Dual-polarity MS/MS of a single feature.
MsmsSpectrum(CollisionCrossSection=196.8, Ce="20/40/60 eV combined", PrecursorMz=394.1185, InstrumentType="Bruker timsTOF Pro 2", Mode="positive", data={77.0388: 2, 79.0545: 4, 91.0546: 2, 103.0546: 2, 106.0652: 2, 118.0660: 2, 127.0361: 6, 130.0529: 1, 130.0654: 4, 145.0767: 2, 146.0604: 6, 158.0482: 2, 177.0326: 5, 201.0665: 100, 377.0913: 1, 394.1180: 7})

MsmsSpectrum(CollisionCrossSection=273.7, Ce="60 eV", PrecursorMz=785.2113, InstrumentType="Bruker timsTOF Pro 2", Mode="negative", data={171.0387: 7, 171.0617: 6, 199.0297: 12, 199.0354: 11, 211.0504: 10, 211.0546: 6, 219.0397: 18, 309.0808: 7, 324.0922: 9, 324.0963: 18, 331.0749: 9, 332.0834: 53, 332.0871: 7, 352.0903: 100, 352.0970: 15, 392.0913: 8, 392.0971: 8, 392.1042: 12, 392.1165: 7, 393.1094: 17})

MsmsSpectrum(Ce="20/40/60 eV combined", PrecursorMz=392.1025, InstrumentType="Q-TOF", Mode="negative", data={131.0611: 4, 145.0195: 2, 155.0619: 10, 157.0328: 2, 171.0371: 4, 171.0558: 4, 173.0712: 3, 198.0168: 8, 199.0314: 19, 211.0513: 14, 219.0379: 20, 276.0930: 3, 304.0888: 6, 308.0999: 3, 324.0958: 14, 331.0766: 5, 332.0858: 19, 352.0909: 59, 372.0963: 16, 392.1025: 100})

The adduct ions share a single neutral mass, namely 393.1112 from 394.1185 as [M+H]+; 393.1093 from 785.2113 as [2M-H]-; 393.1098 from 392.1025 as [M-H]-.
Formula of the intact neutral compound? C19H15F4N3O2
What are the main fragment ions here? from the [M+H]+ precursor, 201.0665 C11H9N2O2+, 177.0326 C8H5F4+, 79.0545 C6H7+
Assigned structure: Cc1ccc(-n2[nH]c(C(=O)NC(c3ccc(F)cc3)C(F)(F)F)cc2=O)cc1
